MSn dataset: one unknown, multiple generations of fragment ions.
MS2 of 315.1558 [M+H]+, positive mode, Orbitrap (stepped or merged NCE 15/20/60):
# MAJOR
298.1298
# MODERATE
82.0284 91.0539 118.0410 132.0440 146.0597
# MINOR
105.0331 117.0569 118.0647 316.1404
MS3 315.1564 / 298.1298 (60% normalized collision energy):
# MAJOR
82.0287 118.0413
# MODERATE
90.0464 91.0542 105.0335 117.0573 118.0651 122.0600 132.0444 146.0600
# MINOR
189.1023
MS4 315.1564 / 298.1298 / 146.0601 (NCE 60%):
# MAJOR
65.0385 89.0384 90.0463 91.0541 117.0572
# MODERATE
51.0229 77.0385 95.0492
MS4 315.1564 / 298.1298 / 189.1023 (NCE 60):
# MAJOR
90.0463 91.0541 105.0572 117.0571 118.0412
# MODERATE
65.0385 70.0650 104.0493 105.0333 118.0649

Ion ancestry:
C15H19N6O2+, minus H3N gives C15H16N5O2+, minus C6H8N4O gives C9H8NO+
C15H19N6O2+, minus H3N gives C15H16N5O2+, minus C4H3N3O gives C11H13N2O+
Formula	C15H18N6O2
Smiles	Cn1nncc1C(=O)N1CCN(c2ccc(C(N)=O)cc2)CC1
